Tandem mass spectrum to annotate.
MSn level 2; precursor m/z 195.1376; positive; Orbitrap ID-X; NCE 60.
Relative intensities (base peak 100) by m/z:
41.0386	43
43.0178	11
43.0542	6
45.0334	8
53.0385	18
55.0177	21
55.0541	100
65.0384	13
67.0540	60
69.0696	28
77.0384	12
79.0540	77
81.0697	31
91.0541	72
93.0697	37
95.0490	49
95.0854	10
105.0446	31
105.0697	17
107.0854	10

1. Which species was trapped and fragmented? [M+H-H2O]+
2. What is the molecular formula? C12H20O3
3. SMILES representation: CC(C)(O)CCCCCC1C=CC(=O)O1
4. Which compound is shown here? 5-(6-Methyl-6-hydroxyheptyl)furan-2(5H)-one
